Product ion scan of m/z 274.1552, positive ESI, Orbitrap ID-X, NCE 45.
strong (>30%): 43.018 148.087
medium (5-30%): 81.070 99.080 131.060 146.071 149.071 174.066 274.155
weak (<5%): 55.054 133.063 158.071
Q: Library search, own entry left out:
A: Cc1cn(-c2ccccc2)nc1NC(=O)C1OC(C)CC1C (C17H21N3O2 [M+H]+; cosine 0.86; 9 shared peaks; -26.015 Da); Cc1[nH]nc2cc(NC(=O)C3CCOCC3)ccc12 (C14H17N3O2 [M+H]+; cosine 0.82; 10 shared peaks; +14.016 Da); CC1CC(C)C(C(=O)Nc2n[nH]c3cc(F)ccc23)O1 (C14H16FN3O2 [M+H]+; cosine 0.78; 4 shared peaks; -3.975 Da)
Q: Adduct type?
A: [M+H]+
Q: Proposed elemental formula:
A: C15H19N3O2
Q: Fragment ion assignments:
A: 174.066 C9H8N3O+; 148.087 C8H10N3+; 146.071 C8H8N3+; 99.080 C6H11O+; 43.018 C2H3O+
Q: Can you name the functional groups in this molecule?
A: amide; benzene ring; pyrazole
Q: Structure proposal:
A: c1c(NC(=O)C2OC(C)CC2C)cc(C)c2cn[nH]c12
